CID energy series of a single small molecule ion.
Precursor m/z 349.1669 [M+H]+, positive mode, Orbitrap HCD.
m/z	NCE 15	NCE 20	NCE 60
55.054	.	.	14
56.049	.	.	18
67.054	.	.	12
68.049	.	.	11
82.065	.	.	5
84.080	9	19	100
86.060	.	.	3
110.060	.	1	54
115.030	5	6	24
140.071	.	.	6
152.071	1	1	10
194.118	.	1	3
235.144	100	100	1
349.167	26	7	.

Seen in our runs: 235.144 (C13H19N2O2+) tops the low-energy scan, 84.080 (C5H10N+) tops the high-energy scan.
1. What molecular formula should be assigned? C17H21FN4O3
2. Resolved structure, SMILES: Cc1noc(C)c1CCC(=O)N1CCC(Oc2ncc(F)cn2)CC1
